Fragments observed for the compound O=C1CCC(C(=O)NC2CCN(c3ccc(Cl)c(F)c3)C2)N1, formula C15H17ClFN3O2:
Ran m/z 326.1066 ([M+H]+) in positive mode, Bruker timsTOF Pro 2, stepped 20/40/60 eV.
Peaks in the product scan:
84.045:476 [C4H6NO+] 102.056:38 128.991:95 [C6H3ClF+] 135.049:40 [C8H6FN+] 148.056:39 [C9H7FN+] 156.002:171 [C7H4ClFN+] 157.001:30 158.017:60 [C7H6ClFN+] 159.044:31 161.064:65 [C10H8FN+] 162.071:38 [C10H9FN+] 163.079:48 [C10H10FN+] 196.033:158 [C10H8ClFN+] 198.046:445 215.075:134 [C10H13ClFN2+] 326.107:999 [C15H18ClFN3O2+]
Collision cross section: 178.7
